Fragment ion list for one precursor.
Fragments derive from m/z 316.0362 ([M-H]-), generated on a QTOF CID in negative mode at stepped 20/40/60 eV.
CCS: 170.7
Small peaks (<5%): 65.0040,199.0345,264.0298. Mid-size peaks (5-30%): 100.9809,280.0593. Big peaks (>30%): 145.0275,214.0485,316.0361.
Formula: C14H11ClF3NO2
Groups: amide, benzene ring, furan, trifluoromethyl, aryl chloride
Smiles: CC(NC(=O)c1ccc(Cl)o1)c1ccc(C(F)(F)F)cc1
Name: 5-chloro-N-{1-[4-(trifluoromethyl)phenyl]ethyl}furan-2-carboxamide
